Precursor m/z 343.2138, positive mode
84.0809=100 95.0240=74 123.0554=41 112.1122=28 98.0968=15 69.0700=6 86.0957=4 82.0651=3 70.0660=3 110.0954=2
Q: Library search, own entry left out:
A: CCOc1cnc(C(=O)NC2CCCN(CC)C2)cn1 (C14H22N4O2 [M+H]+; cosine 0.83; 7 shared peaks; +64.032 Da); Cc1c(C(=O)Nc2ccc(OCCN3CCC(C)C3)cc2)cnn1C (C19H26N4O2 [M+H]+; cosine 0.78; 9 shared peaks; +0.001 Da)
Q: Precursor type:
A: [M+H]+
Q: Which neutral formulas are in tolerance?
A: C13H32Cl2N6 (-0.1 ppm), C10H28FN8O2P (+2.4 ppm), C19H26N4O2 (+2.8 ppm), C13H28F2N4O4 (-3.9 ppm), C12H23FN10O (+7.3 ppm); 33 CHNOPSFCl formulas within 10 ppm
Q: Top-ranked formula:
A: C19H26N4O2
Q: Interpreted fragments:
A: 123.0554 C6H7N2O+, 112.1122 C7H14N+, 98.0968 C6H12N+, 95.0240 C4H3N2O+, 84.0809 C5H10N+
Q: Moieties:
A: amide; tertiary amine; benzene ring; pyrrolidine; pyrazole
Q: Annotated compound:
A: 1-ethyl-N-{4-[2-(3-methylpyrrolidin-1-yl)ethoxy]phenyl}-1H-pyrazole-4-carboxamide
Q: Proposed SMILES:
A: CCn1cc(C(=O)Nc2ccc(OCCN3CCC(C)C3)cc2)cn1
Q: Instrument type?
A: Bruker timsTOF Pro 2
Q: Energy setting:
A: 60 eV
Q: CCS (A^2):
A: 187.3
